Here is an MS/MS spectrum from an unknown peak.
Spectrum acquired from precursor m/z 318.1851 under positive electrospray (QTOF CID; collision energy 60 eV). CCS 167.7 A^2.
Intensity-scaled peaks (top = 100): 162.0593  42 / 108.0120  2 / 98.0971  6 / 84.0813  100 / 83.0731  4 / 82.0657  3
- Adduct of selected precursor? [M+H]+
- What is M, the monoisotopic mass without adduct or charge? 317.1773
- Identify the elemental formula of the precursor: C14H28N3O3S+
- Assign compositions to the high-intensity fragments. 162.0593 C6H12NO2S+; 98.0971 C6H12N+; 84.0813 C5H10N+
- What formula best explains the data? C14H27N3O3S
- functional_groups: amide, secondary amine, sulfonamide, piperidine
- SMILES: CNCC1CCCN(C(=O)C2CCCCN2S(C)(=O)=O)C1
